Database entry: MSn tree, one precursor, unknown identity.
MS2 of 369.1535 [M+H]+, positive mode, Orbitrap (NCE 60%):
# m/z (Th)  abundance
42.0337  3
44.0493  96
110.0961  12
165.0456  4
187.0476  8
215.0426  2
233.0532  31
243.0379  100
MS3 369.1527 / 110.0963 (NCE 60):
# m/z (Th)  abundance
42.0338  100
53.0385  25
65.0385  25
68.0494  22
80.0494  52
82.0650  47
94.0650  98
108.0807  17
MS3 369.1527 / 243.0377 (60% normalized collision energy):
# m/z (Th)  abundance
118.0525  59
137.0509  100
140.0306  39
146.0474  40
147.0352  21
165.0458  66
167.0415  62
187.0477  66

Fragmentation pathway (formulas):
C17H20F3N4O2+, minus C10H8F3N3O2 gives C7H12N+
C17H20F3N4O2+, minus C7H14N2 gives C10H6F3N2O2+
Q: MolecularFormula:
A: C17H19F3N4O2
Q: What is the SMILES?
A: CN1CC=C(CNC(=O)c2ccc3c(c2)[nH]c(=O)n3CC(F)(F)F)CC1
